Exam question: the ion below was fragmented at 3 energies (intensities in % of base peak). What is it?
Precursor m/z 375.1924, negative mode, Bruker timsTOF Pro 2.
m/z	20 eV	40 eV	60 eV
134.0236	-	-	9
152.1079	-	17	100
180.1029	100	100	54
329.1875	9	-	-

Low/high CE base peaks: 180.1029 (C10H14NO2-) / 152.1079 (C9H14NO-).
Question: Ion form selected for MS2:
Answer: [M+HCOO]-
Question: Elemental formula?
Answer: C19H26N2O3
Question: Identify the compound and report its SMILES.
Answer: CCOc1ccc(N2CC(C(=O)NC3CCCCC3)CC2=O)cc1
